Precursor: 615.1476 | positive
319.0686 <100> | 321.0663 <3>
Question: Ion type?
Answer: [2M+Na]+
Question: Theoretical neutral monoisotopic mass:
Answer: 296.0795
Question: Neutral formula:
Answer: C14H14F2N2OS
Question: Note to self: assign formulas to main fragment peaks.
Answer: 319.0686 C14H14F2N2NaOS+
Question: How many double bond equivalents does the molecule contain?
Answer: 8
Question: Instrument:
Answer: Bruker timsTOF Pro 2
Question: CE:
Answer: 20 eV
Question: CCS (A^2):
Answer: 234.6
